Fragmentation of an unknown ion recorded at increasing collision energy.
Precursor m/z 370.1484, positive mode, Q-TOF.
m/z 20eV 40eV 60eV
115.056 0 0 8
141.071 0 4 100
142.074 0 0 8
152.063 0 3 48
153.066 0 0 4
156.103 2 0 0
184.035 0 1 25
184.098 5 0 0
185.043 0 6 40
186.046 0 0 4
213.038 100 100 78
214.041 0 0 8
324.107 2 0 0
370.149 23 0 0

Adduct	[M+H]+
Formula	C21H23NO3S
Smiles	CCOC(=O)C1CCCN(C(=O)c2cc3c(s2)-c2ccccc2CC3)C1
